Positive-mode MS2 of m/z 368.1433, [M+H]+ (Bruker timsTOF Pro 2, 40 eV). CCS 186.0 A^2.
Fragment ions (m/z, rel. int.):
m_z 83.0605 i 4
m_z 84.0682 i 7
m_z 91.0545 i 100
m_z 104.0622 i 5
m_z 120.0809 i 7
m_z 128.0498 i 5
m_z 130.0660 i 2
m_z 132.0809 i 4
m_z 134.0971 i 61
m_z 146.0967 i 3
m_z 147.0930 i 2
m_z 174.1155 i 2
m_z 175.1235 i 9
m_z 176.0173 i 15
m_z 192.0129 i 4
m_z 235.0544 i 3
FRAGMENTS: 176.0173 C9H6NOS+, 175.1235 C11H15N2+, 134.0971 C9H12N+, 91.0545 C7H7+, 84.0682 C4H8N2+
FORMULA: C20H21N3O2S
GROUPS: tertiary amine, sulfonamide, benzene ring, pyridine, piperazine
SMILES: O=S(=O)(c1cccc2cccnc12)N1CCN(Cc2ccccc2)CC1
